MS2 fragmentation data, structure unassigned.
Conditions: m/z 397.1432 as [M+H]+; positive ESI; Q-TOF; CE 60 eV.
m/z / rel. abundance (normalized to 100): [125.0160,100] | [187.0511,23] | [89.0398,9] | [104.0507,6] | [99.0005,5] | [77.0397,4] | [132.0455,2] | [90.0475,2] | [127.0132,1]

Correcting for [M+H]+, the parent compound comes out at 397.1432 - 1.0073 = 396.1359 Da.
formula_candidates=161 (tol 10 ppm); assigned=C21H21ClN4O2; error=+1.6 ppm; rdbe=13
Identify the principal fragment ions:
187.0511 C10H7N2O2+, loss of C11H15ClN2
125.0160 C7H6Cl+, loss of C14H16N4O2; chlorobenzyl
104.0507 C7H6N+, loss of C14H16ClN3O2
89.0398 C7H5+, loss of C14H17ClN4O2
77.0397 C6H5+, loss of C15H17ClN4O2; phenyl
Q: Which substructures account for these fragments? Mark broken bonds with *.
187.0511 *C(=O)c1nn(-c2ccccc2)cc1O
125.0160 *Cc1ccc(Cl)cc1
89.0398 *Cc1ccc(*)cc1
77.0397 *c1ccccc1
Verdict: 3-{4-[(4-chlorophenyl)methyl]piperazine-1-carbonyl}-1-phenyl-1H-pyrazol-4-ol, formula C21H21ClN4O2, SMILES O=C(c1nn(-c2ccccc2)cc1O)N1CCN(Cc2ccc(Cl)cc2)CC1.
